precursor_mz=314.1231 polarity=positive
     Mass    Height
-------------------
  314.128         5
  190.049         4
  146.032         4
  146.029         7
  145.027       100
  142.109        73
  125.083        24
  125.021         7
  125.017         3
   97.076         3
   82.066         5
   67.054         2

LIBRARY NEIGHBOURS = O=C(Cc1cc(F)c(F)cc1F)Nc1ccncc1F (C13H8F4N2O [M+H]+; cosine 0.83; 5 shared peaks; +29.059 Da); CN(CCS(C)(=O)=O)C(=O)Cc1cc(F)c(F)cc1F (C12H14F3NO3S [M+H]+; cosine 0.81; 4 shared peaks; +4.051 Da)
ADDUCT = [M+H]+
CANDIDATE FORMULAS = C10H15F4N5O2 (-1.2 ppm), C13H14F3N5O (+2.5 ppm), C15H23NO2S2 (-3.8 ppm), C10H21ClFN5OS (+6.0 ppm), C8H17F2N7O2S (+8.2 ppm); 36 CHNOPSFCl formulas within 10 ppm
FORMULA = C13H14F3N5O
PRECURSOR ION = C13H15F3N5O+
FRAGMENTS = 145.027 C7H4F3+, 142.109 C5H12N5+, 82.066 C5H8N+
SMILES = CCCC(NC(=O)Cc1cc(F)c(F)cc1F)c1nnn[nH]1
INSTRUMENT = Bruker timsTOF Pro 2
COLLISION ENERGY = stepped 20/40/60 eV
CCS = 166.3
